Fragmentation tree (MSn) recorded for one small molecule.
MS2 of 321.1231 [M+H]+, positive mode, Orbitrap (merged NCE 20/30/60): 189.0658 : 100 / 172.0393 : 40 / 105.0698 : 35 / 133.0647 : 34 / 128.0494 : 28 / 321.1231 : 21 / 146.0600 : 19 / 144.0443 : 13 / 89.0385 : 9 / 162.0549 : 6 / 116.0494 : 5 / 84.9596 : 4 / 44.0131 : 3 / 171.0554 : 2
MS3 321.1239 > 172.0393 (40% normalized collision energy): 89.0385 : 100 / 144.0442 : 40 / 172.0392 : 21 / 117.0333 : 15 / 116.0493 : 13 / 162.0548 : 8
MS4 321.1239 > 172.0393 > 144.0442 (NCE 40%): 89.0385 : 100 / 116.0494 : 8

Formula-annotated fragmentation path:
C19H17N2O3+ -(C9H11NO)-> C10H6NO2+ -(CO)-> C9H6NO+
Q: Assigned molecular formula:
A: C19H16N2O3
Q: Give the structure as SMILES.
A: CC1Oc2ccccc2C1NC(=O)c1c[nH]c(=O)c2ccccc12
